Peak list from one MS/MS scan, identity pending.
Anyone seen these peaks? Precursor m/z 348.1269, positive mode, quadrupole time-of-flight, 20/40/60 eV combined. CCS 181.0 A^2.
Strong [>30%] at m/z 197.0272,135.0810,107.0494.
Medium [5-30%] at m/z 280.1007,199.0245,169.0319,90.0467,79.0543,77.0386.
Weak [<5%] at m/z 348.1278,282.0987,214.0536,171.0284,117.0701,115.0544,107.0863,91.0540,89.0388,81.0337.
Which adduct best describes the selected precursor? [M+H]+. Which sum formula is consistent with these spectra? C18H21NO4S. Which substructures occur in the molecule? amide; benzene ring; piperidine; furan. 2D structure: Cc1ccc(S(C)(=O)=O)cc1C(=O)N1CCCCC1c1ccco1.
